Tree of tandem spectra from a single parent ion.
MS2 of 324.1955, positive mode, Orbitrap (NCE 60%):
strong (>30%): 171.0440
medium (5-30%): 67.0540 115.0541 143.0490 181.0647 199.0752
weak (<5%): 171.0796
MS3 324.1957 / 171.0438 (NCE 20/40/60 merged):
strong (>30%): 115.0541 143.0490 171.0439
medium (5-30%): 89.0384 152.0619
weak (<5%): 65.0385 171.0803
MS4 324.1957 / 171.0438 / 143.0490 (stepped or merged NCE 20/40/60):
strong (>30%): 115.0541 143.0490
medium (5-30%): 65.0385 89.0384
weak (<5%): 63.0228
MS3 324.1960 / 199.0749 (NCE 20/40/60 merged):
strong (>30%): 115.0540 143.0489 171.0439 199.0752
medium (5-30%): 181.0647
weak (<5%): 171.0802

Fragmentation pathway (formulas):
C21H26NO2+, minus C10H19N gives C11H7O2+, minus CO gives C10H7O+
C21H26NO2+, minus C8H15N gives C13H11O2+
Question: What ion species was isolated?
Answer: [M+H]+
Question: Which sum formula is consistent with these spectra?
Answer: C21H25NO2
Question: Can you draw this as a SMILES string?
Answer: CCOc1ccc2ccccc2c1C(=O)NCCC1=CCCCC1
